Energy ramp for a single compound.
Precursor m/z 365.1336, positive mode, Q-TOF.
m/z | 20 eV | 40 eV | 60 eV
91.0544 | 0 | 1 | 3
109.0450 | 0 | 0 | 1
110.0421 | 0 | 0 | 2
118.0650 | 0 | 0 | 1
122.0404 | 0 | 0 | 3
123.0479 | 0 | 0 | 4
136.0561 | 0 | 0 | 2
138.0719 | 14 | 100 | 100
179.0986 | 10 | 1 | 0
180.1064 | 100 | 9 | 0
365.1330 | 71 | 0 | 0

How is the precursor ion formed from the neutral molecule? [M+H]+
Chemical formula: C18H21FN2O3S
Can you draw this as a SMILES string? COc1ccc(C)cc1S(=O)(=O)N1CCN(c2ccc(F)cc2)CC1
